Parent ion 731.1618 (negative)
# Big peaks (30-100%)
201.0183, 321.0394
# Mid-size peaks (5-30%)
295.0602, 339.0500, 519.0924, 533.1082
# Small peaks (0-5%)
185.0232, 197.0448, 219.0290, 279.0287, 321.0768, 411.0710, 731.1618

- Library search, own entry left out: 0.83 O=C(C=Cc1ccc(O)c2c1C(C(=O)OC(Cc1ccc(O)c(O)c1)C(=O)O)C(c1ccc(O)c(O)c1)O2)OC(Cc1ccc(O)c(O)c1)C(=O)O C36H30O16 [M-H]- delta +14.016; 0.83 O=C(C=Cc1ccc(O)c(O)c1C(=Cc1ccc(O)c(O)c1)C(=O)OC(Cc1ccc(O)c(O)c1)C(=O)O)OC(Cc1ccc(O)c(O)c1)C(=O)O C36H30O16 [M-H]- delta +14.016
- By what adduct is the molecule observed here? [M-H]-
- So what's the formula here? C37H32O16
- Which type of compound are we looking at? Phenylpropanoids and polyketides / 2-arylbenzofuran flavonoids
- Any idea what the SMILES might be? COC(=O)C(Cc1ccc(O)c(O)c1)OC(=O)C=Cc1ccc(O)c2c1C(C(=O)OC(Cc1ccc(O)c(O)c1)C(=O)O)C(c1ccc(O)c(O)c1)O2
- Compound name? 9'-Methyl lithospermate B
- MS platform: Orbitrap ID-X
- Which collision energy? NCE 20
